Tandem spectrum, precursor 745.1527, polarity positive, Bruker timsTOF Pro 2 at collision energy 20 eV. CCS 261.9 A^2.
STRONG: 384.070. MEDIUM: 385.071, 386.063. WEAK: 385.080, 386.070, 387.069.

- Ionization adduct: [2M+Na]+
- So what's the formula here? C18H19NO3S2
- Any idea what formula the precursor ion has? C36H38N2NaO6S4+
